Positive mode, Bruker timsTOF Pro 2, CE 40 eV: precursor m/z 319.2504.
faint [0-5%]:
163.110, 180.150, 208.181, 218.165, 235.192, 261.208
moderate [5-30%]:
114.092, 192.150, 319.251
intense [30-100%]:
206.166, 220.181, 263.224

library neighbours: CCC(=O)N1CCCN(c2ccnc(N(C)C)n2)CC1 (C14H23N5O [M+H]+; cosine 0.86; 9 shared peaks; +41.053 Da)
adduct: [M+H]+
neutral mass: 318.2420
formula: C18H30N4O
fragments: 263.224 C15H27N4+; 220.181 C13H22N3+; 206.166 C12H20N3+; 192.150 C11H18N3+; 114.092 C6H12NO+
rdbe: 6
smiles: CCC(=O)N1CCCN(c2nc(C)c(CC(C)C)c(C)n2)CC1
